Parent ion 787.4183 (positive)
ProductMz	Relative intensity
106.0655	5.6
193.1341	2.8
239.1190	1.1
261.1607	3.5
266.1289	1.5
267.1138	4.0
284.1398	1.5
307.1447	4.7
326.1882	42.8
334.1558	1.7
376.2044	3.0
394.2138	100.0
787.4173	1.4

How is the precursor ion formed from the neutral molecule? [2M+H]+. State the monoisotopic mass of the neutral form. 393.2052. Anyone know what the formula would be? C23H27N3O3. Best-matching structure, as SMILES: c1(CC(=O)Nc2ccc(CC(=O)NC(C)C)cc2)ccc(NC(=O)C2CC2)cc1. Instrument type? Bruker timsTOF Pro 2. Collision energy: stepped 20/40/60 eV. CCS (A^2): 271.2.
